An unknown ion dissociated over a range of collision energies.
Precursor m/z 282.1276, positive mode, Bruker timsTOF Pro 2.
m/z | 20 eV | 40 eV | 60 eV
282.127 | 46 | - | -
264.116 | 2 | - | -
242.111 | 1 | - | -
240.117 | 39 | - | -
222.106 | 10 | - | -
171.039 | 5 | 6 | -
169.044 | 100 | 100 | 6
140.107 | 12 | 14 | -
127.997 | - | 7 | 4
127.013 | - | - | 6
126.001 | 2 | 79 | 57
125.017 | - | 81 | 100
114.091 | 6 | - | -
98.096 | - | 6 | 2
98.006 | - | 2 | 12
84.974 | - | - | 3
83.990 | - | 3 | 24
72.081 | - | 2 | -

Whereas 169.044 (C7H9N2OS+) is the most intense fragment under gentle conditions, 125.017 (C5H5N2S+) prevails under harsh ones.
adduct: [M+H]+
fragments: 240.117 C11H18N3OS+; 169.044 C7H9N2OS+; 140.107 C8H14NO+; 126.001 C5H4NOS+; 125.017 C5H5N2S+; 98.006 C4H4NS+; 83.990 C3H2NS+
formula: C13H19N3O2S
smiles: CC(=O)N1CCN(C(=O)c2csc(C)n2)C(C)(C)C1
